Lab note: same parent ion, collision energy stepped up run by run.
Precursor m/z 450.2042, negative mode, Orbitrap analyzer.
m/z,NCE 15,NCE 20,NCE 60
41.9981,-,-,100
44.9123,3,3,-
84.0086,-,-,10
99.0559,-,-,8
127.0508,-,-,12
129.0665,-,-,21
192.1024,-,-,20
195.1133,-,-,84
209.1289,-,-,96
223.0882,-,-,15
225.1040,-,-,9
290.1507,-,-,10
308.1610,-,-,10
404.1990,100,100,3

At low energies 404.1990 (C21H27FN3O4-) dominates the spectrum; 41.9981 (CNO-) does so at high energies.
{"adduct": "[M+HCOO]-", "fragments": "404.1990 C21H27FN3O4-; 290.1507 C15H20N3O3-; 209.1289 C11H17N2O2-; 195.1133 C10H15N2O2-; 192.1024 C11H14NO2-; 129.0665 C5H9N2O2-; 127.0508 C5H7N2O2-; 41.9981 CNO-", "formula": "C21H28FN3O4", "smiles": "CC1CC(C)CC2(C1)NC(=O)N(CC(=O)NC(C)C(O)c1ccc(F)cc1)C2=O"}
